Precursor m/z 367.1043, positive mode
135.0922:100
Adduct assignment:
[M+H]+
Possible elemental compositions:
C16H16F2N4O2S (+2.2 ppm), C17H18O9 (+5.3 ppm), C20H18ClF3O (-7.7 ppm); 137 CHNOPSFCl formulas within 10 ppm
Chemical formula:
C16H16F2N4O2S
Structure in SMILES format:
c1(CN(C)S(=O)(=O)c2c(F)cc(C#N)cc2F)cn2c(n1)CCCC2
Instrument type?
Bruker timsTOF Pro 2
CE:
40 eV
CCS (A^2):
185.1
